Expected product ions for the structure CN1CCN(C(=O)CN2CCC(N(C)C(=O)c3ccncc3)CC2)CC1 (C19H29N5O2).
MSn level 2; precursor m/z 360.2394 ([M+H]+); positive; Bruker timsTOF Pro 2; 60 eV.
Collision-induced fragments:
- strong, above 30% of base peak: 106.0292 [C6H4NO+] 189.1024 [C11H13N2O+] 78.0340 [C5H4N+]
- medium, 5-30%: 96.0812 [C6H10N+] 98.0968 [C6H12N+] 161.1078 [C10H13N2+] 68.0496 [C4H6N+] 119.0593 [C7H7N2+]
